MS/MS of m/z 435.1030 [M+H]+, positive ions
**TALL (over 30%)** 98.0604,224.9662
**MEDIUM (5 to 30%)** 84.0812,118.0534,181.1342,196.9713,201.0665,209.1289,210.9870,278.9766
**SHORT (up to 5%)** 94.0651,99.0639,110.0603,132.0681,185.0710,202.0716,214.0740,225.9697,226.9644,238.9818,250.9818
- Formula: C19H23BrN4O3
- Major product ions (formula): 224.9662 C8H6BrN2O+, 210.9870 C8H8BrN2+, 201.0665 C11H9N2O2+, 196.9713 C7H6BrN2+, 98.0604 C5H8NO+
- Assigned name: 7-bromo-4-[1-(pyrrolidine-1-carbonyl)piperidine-3-carbonyl]-1,2,3,4-tetrahydroquinoxalin-2-one
- What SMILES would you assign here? O=C1CN(C(=O)C2CCCN(C(=O)N3CCCC3)C2)c2ccc(Br)cc2N1
- Which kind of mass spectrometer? Bruker timsTOF Pro 2
- CE: 60 eV
- Collision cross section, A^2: 197.0
